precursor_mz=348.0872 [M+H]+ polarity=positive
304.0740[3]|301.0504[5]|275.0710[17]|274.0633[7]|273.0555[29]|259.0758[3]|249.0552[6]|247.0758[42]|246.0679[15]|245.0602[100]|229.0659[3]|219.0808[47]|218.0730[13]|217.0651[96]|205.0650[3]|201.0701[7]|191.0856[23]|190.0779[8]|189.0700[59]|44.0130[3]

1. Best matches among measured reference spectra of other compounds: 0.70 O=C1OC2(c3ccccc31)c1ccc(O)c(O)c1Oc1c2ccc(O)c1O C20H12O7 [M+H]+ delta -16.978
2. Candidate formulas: C20H13NO5 (+1.6 ppm), C9H17F3N5O2PS (+1.9 ppm), C14H14N5O4P (+4.6 ppm), C13H16ClF2N5S (+4.7 ppm); 44 CHNOPSFCl formulas within 5 ppm
3. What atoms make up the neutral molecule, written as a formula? C20H13NO5
4. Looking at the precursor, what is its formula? C20H14NO5+
5. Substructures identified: lactam, benzene ring
6. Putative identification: Helioxanthin derivative 5-4-2
7. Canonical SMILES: O=C1NCc2c1cc1ccc3c(c1c2-c1ccc2c(c1)OCO2)OCO3
8. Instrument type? Orbitrap ID-X
9. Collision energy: NCE 60%
